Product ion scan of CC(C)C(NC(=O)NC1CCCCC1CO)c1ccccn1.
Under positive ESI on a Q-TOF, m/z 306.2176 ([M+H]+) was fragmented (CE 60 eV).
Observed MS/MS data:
质荷比	相对强度 [%]
67.055	3
78.035	5
91.055	3
92.050	32
93.058	64
95.086	11
106.066	18
117.058	3
118.066	73
119.073	40
134.097	100
